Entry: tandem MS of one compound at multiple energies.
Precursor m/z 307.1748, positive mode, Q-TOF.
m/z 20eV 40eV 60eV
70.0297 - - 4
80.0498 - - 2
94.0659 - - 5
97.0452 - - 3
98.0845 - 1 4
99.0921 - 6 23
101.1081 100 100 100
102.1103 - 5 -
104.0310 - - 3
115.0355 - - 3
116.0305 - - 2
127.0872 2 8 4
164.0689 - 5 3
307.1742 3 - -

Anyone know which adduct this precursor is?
[M+H]+
Annotated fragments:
101.1081 C5H13N2+, 99.0921 C5H11N2+
Neutral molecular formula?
C13H21F3N4O
Report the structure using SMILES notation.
CN1CCN(C(=O)NCC23CNCC2(C(F)(F)F)C3)CC1
